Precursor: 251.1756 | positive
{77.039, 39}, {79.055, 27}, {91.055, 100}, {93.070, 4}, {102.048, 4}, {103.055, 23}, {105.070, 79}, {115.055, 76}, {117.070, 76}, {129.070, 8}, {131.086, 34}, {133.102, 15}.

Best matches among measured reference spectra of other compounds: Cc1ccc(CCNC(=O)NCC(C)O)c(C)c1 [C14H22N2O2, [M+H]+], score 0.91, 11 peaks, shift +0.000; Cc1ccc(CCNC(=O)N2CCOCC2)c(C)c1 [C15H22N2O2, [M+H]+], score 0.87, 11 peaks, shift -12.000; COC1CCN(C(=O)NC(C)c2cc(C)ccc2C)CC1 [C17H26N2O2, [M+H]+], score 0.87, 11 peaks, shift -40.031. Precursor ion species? [M+H]+. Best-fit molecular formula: C14H22N2O2. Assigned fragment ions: 115.055 C9H7+; 105.070 C8H9+; 91.055 C7H7+. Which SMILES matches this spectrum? Cc1cccc(C)c1C(C)NC(=O)NCC(C)O. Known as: 1-[1-(2,6-dimethylphenyl)ethyl]-3-[(2R)-2-hydroxypropyl]urea. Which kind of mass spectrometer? Bruker timsTOF Pro 2. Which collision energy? 60 eV. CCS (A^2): 156.7.
